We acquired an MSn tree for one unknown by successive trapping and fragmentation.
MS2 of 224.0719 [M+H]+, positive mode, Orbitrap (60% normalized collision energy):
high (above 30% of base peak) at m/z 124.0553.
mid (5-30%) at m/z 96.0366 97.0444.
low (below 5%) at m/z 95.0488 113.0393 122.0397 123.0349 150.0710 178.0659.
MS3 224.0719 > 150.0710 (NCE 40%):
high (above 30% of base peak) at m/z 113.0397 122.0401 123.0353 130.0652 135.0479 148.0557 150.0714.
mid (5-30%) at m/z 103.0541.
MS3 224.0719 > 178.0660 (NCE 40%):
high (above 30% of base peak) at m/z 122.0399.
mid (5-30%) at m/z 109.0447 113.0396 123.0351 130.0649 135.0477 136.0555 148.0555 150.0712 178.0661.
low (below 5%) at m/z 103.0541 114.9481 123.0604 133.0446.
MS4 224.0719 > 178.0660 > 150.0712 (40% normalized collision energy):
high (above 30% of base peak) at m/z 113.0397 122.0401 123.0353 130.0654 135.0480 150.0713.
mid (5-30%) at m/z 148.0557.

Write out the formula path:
C11H11FNO3+ -(C2H2O3)-> C9H9FN+
C11H11FNO3+ -(CH2O2)-> C10H9FNO+ -(CO)-> C9H9FN+
- Anyone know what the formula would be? C11H10FNO3
- Propose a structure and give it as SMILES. O=C(O)C1CC(=O)N(c2ccc(F)cc2)C1
